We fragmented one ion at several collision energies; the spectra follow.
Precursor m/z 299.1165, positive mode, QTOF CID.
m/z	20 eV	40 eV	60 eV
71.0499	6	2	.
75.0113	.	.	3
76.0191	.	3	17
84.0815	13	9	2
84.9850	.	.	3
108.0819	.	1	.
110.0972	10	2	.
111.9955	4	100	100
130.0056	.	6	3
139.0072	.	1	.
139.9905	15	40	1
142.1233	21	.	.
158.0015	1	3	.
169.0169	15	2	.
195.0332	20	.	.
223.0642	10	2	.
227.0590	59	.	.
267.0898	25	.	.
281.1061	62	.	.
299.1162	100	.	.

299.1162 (C14H20ClN2O3+) is most intense at low collision energy but is overtaken by 111.9955 (C5H3ClN+) at high collision energy.
- Which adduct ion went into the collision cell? [M+H]+
- Assigned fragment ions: 281.1061 C14H18ClN2O2+, 267.0898 C13H16ClN2O2+, 227.0590 C10H12ClN2O2+, 223.0642 C11H12ClN2O+, 195.0332 C9H8ClN2O+, 169.0169 C7H6ClN2O+, 142.1233 C8H16NO+, 139.9905 C6H3ClNO+
- Deduce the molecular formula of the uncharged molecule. C14H19ClN2O3
- Give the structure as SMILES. COCC1CN(C(=O)c2ccc(Cl)cn2)CC(C)(C)O1
- Name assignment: 4-(5-chloropyridine-2-carbonyl)-6-(methoxymethyl)-2,2-dimethylmorpholine
